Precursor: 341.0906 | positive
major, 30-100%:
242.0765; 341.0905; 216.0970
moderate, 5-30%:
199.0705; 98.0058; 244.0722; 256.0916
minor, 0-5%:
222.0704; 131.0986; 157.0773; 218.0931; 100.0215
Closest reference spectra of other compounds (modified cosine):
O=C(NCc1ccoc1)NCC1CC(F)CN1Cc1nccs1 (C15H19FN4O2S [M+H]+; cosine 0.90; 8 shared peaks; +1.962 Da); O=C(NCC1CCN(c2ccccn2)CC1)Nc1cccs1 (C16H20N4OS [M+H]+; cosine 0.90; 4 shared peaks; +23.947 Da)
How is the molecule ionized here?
[M+H]+
Formula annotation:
C14H17FN4OS2
What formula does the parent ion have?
C14H18FN4OS2+
Peak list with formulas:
242.0765 C10H13FN3OS+; 216.0970 C9H15FN3S+; 199.0705 C9H12FN2S+
Name:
3-{[(2S,4S)-4-fluoro-1-[(1,3-thiazol-2-yl)methyl]pyrrolidin-2-yl]methyl}-1-(thiophen-3-yl)urea
Resolved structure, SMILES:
O=C(NCC1CC(F)CN1Cc1nccs1)Nc1ccsc1
Instrument:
Bruker timsTOF Pro 2
CE:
20 eV
CCS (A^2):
173.8
